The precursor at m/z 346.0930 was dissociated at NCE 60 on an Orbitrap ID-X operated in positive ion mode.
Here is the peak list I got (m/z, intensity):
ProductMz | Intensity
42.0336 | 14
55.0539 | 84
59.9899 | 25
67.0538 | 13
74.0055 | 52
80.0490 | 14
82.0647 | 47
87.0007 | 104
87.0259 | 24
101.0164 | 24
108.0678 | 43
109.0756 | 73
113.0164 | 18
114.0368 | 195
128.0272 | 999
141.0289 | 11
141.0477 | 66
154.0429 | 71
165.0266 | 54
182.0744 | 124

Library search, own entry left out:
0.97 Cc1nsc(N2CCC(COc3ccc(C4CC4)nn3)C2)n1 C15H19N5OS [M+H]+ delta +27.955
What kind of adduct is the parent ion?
[M+H]+
Formulas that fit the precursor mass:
C10H21ClFN5OS2 (-0.8 ppm), C13H11F4N5O2 (+2.4 ppm), C9H16F5NO7 (+3.0 ppm), C13H14F3N5OS (-4.0 ppm); 42 CHNOPSFCl formulas within 5 ppm
Formula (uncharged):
C13H14F3N5OS
Note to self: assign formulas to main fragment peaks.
182.0744 C8H12N3S+, 128.0272 C4H6N3S+, 109.0756 C6H9N2+, 87.0007 C2H3N2S+, 55.0539 C4H7+
Which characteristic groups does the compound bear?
piperidine, pyrimidine, trifluoromethyl
Deduced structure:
c1(C(F)(F)F)ccnc(OC2CCN(c3nc(C)ns3)CC2)n1
